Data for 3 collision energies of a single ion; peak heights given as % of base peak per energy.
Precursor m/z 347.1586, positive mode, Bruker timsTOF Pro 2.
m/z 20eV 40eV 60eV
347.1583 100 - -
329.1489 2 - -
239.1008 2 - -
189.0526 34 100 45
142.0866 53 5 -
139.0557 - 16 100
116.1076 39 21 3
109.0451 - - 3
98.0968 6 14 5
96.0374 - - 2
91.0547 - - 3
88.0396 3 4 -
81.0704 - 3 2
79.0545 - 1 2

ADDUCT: [M+H]+
FORMULA: C16H21F3N2O3
SMILES: COc1ccc(C(NC(=O)N2CCCC(CO)C2)C(F)(F)F)cc1
